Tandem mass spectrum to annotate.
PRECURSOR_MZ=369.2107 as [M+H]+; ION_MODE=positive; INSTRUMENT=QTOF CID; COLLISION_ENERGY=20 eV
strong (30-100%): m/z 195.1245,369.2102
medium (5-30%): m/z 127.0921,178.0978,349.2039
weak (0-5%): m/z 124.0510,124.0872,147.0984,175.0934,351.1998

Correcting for [M+H]+, the parent compound comes out at 369.2107 - 1.0073 = 368.2034 Da.
Considering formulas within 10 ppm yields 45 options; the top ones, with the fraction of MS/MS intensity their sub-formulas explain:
C18H26F2N4O2 +2.8 ppm, 100%
C18H29FN4OS -3.2 ppm, 81%
C13H27ClF2N8 +5.2 ppm, 87%
C21H25FN4O +5.9 ppm, 81%
In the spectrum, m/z 351.1998 is attributed to C18H25F2N4O+ from C18H26F2N4O2, which C13H27ClF2N8 cannot reproduce.
Formula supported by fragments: C18H26F2N4O2, +2.8 ppm, RDBE 7.
Sub-formulas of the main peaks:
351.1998 C18H25F2N4O+, loss of water (H2O)
349.2039 C18H26FN4O2+, loss of hydrogen fluoride (FH)
195.1245 C9H15N4O+, loss of C9H12F2O
178.0978 C9H12N3O+, loss of C9H15F2NO
147.0984 C8H13F2+, loss of C10H14N4O2
127.0921 C8H12F+, loss of C10H15FN4O2
Substructure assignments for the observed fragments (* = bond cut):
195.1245 *NC1CC(C)N(c2cnn(C)c2)C1=O
178.0978 *C1CC(C)N(c2cnn(C)c2)C1=O
147.0984 *C1CC(F)(F)CCC1(C)C
So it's CC1CC(NC(=O)C2CC(F)(F)CCC2(C)C)C(=O)N1c1cnn(C)c1, which fits C18H26F2N4O2.
